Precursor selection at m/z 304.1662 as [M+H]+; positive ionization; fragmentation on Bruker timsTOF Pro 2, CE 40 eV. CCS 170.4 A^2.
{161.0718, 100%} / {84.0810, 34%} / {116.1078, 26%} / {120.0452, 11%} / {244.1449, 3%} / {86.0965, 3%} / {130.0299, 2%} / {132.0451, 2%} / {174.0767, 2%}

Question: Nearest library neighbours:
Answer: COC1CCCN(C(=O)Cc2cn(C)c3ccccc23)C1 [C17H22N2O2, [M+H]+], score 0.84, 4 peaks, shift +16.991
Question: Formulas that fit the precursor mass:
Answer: C11H24F3N3OS (-1.0 ppm), C16H21N3O3 (+2.1 ppm), C13H25N3O3S (-9.0 ppm); 20 CHNOPSFCl formulas within 10 ppm
Question: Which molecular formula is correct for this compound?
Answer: C16H21N3O3
Question: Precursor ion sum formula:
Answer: C16H22N3O3+
Question: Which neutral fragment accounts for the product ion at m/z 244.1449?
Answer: C2H4O2
Question: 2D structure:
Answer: COC(=O)C(NCc1nc2ccccc2c(=O)n1C)C(C)C
